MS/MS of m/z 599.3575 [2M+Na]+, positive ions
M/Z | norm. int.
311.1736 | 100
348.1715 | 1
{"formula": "C17H24N2O2", "instrument": "Bruker timsTOF Pro 2", "collision_energy": "20 eV", "ccs": "256.6"}
